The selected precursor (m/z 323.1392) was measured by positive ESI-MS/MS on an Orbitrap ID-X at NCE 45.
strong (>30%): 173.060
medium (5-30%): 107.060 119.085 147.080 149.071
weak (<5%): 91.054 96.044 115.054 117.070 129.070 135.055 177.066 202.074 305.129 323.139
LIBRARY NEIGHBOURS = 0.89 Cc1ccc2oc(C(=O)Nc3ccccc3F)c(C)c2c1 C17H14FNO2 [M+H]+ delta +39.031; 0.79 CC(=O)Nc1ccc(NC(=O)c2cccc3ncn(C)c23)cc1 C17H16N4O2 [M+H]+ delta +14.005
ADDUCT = [M+H]+
FORMULA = C19H18N2O3
FRAGMENTS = 173.060 C11H9O2+, 149.071 C8H9N2O+, 147.080 C10H11O+, 119.085 C9H11+, 117.070 C9H9+, 107.060 C6H7N2+
GROUPS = amide, benzene ring, furan
SMILES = CC(=O)Nc1ccc(NC(=O)c2oc3ccc(C)cc3c2C)cc1
